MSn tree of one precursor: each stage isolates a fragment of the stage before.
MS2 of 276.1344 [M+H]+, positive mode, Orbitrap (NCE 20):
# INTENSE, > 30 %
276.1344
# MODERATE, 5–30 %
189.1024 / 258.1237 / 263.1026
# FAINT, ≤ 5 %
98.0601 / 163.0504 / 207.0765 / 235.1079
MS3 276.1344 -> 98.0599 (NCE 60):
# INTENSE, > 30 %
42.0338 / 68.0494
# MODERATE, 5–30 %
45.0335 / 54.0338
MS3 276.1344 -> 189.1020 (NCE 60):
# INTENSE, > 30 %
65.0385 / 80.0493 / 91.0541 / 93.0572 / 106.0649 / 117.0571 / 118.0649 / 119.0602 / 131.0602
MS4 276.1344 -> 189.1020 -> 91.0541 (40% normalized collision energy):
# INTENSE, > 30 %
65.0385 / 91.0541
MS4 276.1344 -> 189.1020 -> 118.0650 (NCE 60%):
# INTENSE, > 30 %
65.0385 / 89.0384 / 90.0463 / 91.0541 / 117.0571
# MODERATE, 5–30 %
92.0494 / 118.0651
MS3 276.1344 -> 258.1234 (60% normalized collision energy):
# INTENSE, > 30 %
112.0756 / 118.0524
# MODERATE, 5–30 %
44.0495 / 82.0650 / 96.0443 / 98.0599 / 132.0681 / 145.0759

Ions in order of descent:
C14H18N3O3+ -(C9H10N2O2)-> C5H8NO+
C14H18N3O3+ -(C3H5NO2)-> C11H13N2O+
C14H18N3O3+ -(H2O)-> C14H16N3O2+
1. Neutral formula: C14H17N3O3
2. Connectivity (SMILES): CNC(=O)c1ccc(C(=O)N2CCOCC23CC3)cn1
3. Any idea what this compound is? N-methyl-5-{7-oxa-4-azaspiro[2.5]octane-4-carbonyl}pyridine-2-carboxamide
